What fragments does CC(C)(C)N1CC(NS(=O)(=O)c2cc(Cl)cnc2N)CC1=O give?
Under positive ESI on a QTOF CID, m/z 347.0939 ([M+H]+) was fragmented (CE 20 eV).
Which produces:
# m/z (Th)|RelativeIntensity
84.0452|11
127.0063|3
190.9680|9
207.9948|46
274.0057|4
291.0319|100
347.0942|7
Ion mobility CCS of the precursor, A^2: 173.5
